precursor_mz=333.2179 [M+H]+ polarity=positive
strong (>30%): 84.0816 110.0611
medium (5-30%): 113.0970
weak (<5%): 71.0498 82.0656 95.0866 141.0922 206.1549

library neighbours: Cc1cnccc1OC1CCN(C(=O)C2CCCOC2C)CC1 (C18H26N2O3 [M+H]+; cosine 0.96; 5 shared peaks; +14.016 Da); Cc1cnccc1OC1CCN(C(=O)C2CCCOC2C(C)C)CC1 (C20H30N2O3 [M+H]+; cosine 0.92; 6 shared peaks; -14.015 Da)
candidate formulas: C19H28N2O3 (+1.9 ppm), C17H33O4P (-3.1 ppm), C19H31ClF2 (+7.2 ppm), C14H26F2N6O (-9.0 ppm); 19 CHNOPSFCl formulas within 10 ppm
formula: C19H28N2O3
precursor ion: C19H29N2O3+
rdbe: 7
groups: amide, pyridine, piperidine
smiles: CCC1OCCCC1C(=O)N1CCC(Oc2ccncc2C)CC1
name: 4-{[1-(2-ethyloxane-3-carbonyl)piperidin-4-yl]oxy}-3-methylpyridine
instrument: Bruker timsTOF Pro 2
collision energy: 40 eV
ccs: 193.3
